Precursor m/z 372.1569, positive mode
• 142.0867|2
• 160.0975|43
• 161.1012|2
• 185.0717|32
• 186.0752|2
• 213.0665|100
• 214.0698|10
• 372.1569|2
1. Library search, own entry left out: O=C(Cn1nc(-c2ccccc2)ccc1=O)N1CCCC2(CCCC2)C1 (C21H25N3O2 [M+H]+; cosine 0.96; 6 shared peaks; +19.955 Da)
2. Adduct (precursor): [M+H]+
3. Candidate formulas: C12H21N9O3S (+2.2 ppm), C19H21N3O5 (+4.0 ppm), C14H27F2N3O2S2 (-4.5 ppm), C22H26ClNS (+5.9 ppm); 80 CHNOPSFCl formulas within 10 ppm
4. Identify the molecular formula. C19H21N3O5
5. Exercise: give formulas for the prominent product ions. 213.0665 C12H9N2O2+; 185.0717 C11H9N2O+; 160.0975 C7H14NO3+
6. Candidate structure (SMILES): COC(=O)C1CC(O)CN(C(=O)Cn2nc(-c3ccccc3)ccc2=O)C1
7. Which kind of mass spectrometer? Bruker timsTOF Pro 2
8. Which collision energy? 20 eV
9. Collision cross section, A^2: 186.1
